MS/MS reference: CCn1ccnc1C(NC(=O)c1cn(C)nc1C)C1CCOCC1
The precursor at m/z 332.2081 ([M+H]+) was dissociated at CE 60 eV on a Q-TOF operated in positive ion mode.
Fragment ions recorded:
Large, over 30%: 123.056 163.124
Medium, 5 to 30%: 81.045 82.052 95.060 107.061 109.076 110.084 119.061 120.068 133.076 135.092 147.092 148.099 161.107
Small, up to 5%: 137.107
CCS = 183.9
